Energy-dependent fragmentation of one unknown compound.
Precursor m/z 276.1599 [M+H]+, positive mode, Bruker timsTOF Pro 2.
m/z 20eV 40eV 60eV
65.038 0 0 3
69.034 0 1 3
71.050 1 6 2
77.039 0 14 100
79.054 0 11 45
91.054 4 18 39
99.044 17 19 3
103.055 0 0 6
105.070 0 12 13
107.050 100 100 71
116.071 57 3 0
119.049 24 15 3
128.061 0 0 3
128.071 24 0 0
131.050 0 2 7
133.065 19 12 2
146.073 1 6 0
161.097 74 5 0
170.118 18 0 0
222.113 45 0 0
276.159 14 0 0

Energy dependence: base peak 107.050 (C7H7O+) at low CE -> 77.039 (C6H5+) at high CE.
FRAGMENTS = 222.113 C12H16NO3+, 161.097 C11H13O+, 133.065 C9H9O+, 128.071 C6H10NO2+, 119.049 C8H7O+, 116.071 C5H10NO2+, 107.050 C7H7O+, 105.070 C8H9+
FORMULA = C16H21NO3
SMILES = C1CC1COc1ccccc1CNC(=O)C1CCOC1
